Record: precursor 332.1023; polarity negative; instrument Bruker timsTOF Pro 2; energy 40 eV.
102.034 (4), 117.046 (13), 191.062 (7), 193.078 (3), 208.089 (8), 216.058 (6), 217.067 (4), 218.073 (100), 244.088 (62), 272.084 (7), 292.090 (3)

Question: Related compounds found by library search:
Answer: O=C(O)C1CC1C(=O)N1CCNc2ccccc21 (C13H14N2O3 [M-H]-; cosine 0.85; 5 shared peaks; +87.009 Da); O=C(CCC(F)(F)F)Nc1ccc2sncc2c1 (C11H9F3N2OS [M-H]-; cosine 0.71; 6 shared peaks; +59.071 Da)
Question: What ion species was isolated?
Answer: [M-H]-
Question: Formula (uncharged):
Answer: C17H14F3N3O
Question: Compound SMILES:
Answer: O=C(CCC(F)(F)F)Nc1ccc(-n2ncc3ccccc32)cc1
